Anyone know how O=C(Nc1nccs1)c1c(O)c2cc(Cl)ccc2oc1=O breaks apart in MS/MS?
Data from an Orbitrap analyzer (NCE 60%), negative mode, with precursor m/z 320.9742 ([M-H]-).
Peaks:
(218.9957 68), (194.9844 676), (150.9948 1000), (99.0016 226) <C3H3N2S->, (71.9908 23),
(65.0139 53)
